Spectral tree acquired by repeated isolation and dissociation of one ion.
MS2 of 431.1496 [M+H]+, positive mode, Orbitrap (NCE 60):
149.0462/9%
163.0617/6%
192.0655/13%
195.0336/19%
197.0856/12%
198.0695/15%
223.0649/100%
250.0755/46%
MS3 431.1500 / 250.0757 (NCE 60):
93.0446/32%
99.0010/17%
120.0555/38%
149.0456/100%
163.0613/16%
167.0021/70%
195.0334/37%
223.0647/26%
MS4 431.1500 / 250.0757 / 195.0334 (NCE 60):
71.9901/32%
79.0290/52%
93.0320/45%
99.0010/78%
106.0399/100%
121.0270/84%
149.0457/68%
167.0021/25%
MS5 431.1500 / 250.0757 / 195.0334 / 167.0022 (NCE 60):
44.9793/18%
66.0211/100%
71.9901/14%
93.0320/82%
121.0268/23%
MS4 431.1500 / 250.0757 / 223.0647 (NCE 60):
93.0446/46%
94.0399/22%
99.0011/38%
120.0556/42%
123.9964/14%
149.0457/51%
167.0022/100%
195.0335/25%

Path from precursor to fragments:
C19H23N6O4S+, minus C9H11NO3 gives C10H12N5OS+, minus C3H5N gives C7H7N4OS+, minus C2H4 gives C5H3N4OS+
C19H23N6O4S+, minus C9H11NO3 gives C10H12N5OS+, minus CHN gives C9H11N4OS+
1. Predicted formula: C19H22N6O4S
2. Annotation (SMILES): COc1ccc(NC(=O)Cn2nc3nc(N4CCSCC4)ccn3c2=O)cc1OC
3. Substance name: N-(3,4-DIMETHOXYPHENYL)-2-[3-OXO-7-(THIOMORPHOLIN-4-YL)-2H,3H-[1,2,4]TRIAZOLO[4,3-A]PYRIMIDIN-2-YL]ACETAMIDE
